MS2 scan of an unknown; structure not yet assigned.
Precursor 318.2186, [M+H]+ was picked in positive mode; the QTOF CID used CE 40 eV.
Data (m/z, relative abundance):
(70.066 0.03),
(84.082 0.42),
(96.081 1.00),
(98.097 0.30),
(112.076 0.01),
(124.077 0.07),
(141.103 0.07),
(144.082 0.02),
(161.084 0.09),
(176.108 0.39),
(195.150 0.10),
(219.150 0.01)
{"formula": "C18H27N3O2", "groups": "amide; methoxy; tertiary amine; aniline nitrogen; benzene ring; piperidine; pyrrolidine", "smiles": "C1CC(Nc2ccccc2OC)CCN1CC(=O)N1CCCC1", "name": "2-{4-[(2-methoxyphenyl)amino]piperidin-1-yl}-1-(pyrrolidin-1-yl)ethan-1-one"}
